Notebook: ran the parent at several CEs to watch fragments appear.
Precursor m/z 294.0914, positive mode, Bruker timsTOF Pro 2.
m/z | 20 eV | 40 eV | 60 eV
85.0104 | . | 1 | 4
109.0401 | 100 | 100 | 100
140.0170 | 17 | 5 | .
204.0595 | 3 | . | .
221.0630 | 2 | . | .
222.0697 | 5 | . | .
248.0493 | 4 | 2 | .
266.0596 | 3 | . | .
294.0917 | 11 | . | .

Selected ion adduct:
[M+H]+
Note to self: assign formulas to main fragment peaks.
140.0170 C6H6NOS+; 109.0401 C5H5N2O+
Empirical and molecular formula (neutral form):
C13H15N3O3S
Assigned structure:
Cc1cc(NC(=O)c2ccn(C)n2)sc1C(=O)OCC
